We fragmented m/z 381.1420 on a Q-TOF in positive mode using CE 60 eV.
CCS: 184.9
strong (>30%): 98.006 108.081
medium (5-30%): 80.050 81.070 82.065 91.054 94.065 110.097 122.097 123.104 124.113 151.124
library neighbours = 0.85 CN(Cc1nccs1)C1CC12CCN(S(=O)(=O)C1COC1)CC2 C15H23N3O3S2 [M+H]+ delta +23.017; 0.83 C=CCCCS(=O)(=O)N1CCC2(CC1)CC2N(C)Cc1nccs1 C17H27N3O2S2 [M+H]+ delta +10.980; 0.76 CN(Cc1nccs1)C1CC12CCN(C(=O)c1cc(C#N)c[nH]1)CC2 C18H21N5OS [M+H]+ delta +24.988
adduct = [M+H]+
neutral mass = 380.1341
formula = C17H24N4O2S2
fragments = 151.124 C9H15N2+; 124.113 C8H14N+; 122.097 C8H12N+; 110.097 C7H12N+; 108.081 C7H10N+; 98.006 C4H4NS+; 94.065 C6H8N+; 81.070 C6H9+
smiles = CN(Cc1nccs1)C1CC12CCN(S(=O)(=O)CC1(C#N)CC1)CC2
